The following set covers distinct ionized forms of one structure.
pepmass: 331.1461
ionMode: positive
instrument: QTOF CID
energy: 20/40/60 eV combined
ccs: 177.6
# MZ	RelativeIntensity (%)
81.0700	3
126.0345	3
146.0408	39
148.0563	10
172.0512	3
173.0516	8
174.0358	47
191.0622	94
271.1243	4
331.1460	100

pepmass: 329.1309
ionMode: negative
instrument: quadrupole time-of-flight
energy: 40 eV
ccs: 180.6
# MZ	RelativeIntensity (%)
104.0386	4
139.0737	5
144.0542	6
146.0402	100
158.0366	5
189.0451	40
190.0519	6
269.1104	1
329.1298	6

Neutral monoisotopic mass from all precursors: 330.1388 from 331.1461 as [M+H]+; 330.1382 from 329.1309 as [M-H]-.
1. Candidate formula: C18H19FN2O3
2. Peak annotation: from the [M-H]- precursor, 146.0402 C9H5FN-
3. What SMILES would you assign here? O=C(O)CC1(NC(=O)c2ccc(F)c3ccncc23)CCCCC1
4. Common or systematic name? 2-[1-(5-fluoroisoquinoline-8-amido)cyclohexyl]acetic acid
